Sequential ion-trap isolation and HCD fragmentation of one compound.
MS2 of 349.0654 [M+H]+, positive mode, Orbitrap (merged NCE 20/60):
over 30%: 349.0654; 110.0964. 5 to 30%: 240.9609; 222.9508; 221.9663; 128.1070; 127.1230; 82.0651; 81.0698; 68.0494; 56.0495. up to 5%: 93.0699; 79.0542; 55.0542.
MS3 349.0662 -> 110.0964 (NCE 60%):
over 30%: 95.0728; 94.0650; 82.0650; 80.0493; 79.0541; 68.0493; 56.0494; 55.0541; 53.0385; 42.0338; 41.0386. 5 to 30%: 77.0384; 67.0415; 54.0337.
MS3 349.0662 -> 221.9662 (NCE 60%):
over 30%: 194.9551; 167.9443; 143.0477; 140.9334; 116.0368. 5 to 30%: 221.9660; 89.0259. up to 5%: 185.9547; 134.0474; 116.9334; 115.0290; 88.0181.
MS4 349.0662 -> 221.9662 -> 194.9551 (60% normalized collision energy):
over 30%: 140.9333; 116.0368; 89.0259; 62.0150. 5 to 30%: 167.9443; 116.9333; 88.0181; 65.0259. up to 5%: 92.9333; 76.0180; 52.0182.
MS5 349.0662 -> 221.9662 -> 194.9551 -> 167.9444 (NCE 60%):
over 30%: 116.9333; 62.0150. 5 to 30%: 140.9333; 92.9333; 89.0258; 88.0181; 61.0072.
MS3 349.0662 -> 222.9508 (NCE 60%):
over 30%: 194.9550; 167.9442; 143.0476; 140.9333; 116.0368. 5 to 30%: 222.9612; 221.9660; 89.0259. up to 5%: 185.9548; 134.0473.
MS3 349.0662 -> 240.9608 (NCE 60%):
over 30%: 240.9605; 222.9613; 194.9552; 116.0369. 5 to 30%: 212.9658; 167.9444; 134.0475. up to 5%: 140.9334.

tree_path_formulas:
C15H18BrN4O+ -(C8H6BrN3O)-> C7H12N+
C15H18BrN4O+ -(C7H13NO)-> C8H5BrN3+ -(CHN)-> C7H4BrN2+ -(CHN)-> C6H3BrN+
C15H18BrN4O+ -(C7H14N2)-> C8H4BrN2O+
Question: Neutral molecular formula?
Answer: C15H17BrN4O
Question: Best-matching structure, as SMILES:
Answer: O=C(NC1CN2CCC1CC2)c1cc(Br)cc2[nH]cnc12
